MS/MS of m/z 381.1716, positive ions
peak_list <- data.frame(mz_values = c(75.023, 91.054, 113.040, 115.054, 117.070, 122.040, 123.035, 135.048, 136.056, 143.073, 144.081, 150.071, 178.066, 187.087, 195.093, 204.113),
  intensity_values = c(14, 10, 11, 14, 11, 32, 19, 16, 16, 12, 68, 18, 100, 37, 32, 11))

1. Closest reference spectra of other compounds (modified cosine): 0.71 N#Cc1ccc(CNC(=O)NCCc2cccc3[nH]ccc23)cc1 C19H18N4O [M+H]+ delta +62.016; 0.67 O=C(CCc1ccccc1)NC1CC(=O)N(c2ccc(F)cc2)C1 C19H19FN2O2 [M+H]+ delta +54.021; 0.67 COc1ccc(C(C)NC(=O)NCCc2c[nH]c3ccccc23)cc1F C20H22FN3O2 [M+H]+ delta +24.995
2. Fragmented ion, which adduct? [M+H]+
3. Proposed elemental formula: C21H21FN4O2
4. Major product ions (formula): 195.093 C10H12FN2O+, 187.087 C11H11N2O+, 178.066 C10H9FNO+, 150.071 C9H9FN+, 144.081 C10H10N+, 136.056 C8H7FN+, 135.048 C8H6FN+, 122.040 C7H5FN+
5. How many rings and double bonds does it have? 13
6. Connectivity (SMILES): C(=O)(NCCc1c[nH]c2ccccc12)NC1CC(=O)N(c2ccc(F)cc2)C1
7. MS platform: Orbitrap ID-X, MSn scans merged into one pseudo-MS2
8. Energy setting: NCE 20/30/40/60 merged
